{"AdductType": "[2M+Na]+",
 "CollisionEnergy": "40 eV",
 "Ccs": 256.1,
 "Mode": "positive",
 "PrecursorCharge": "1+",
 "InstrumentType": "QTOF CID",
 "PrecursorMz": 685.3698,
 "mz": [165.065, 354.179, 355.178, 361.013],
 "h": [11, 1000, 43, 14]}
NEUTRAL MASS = 331.1896
FORMULA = C18H25N3O3
GROUPS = amide, urea, benzene ring, pyrrolidine
SMILES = CC(NC(=O)N1CC2COCC2(c2ccccc2)C1)C(=O)N(C)C
